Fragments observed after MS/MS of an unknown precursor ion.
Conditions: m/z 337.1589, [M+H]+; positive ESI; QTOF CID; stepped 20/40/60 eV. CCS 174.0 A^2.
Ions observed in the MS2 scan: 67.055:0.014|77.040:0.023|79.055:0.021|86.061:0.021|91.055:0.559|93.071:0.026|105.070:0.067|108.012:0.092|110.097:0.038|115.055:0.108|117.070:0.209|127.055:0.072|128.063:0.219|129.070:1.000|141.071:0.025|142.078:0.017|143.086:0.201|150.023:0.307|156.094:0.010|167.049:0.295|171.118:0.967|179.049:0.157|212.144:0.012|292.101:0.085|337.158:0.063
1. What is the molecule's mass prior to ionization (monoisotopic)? 336.1508
2. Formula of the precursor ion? C17H25N2O3S+
3. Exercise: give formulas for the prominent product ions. 171.118 C13H15+, 167.049 C12H7O+, 150.023 C4H8NO3S+, 143.086 C11H11+, 129.070 C10H9+, 128.063 C10H8+, 117.070 C9H9+, 91.055 C7H7+
4. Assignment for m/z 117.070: C9H9+
5. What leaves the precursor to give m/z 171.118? C4H10N2O3S
6. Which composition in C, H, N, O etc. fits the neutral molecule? C17H24N2O3S
7. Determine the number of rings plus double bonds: 7
8. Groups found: amide; sulfonamide; benzene ring
9. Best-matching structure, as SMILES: CN(C)S(=O)(=O)CC(=O)N1CC2CCCCC21c1ccccc1
